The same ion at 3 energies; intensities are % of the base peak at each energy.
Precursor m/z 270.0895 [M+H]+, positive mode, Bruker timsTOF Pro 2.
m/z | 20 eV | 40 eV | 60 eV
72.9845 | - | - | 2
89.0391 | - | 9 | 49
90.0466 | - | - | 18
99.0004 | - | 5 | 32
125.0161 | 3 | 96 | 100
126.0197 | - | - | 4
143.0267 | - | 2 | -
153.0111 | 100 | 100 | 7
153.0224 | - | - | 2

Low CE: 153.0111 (C8H6ClO+) most intense. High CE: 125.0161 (C7H6Cl+) most intense.
FRAGMENTS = 153.0111 C8H6ClO+; 125.0161 C7H6Cl+; 90.0466 C7H6+; 89.0391 C7H5+
FORMULA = C13H16ClNO3
SMILES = CCCN(CC(=O)O)C(=O)c1ccc(Cl)c(C)c1
